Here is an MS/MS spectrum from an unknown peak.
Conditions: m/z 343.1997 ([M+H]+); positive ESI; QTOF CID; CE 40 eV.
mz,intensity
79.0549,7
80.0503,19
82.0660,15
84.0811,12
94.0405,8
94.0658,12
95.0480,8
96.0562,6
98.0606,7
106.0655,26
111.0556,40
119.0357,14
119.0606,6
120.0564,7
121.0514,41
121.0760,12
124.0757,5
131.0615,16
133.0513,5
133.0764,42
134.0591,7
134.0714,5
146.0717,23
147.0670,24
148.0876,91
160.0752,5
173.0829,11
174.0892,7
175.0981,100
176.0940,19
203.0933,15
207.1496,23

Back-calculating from [M+H]+, 343.1997 - 1.0073 yields a neutral mass of 342.1924 Da.
Accurate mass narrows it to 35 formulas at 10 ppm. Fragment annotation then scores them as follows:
C13H23FN8O2 -1.1 ppm, 92%
C16H22N8O +2.2 ppm, 94%
C14H27N6O2P -2.6 ppm, 92%
C13H26N8OS -7.6 ppm, 90%
Fragment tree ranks C16H22N8O first (+2.2 ppm, RDBE 10).
Proposed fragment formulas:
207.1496 C12H19N2O+, loss of C4H4N6
176.0940 C8H10N5+, loss of C8H13N3O
133.0764 C8H9N2+, loss of C8H14N6O
131.0615 C8H7N2+, loss of C8H16N6O
111.0556 C5H7N2O+, loss of C11H16N6
106.0655 C7H8N+, loss of C9H15N7O
80.0503 C5H6N+, loss of C11H17N7O
Pretty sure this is c1(N2CCC(C(=O)N(CC)CC(C)C#N)CC2)cncc2nnnn12 - formula checks out as C16H22N8O.
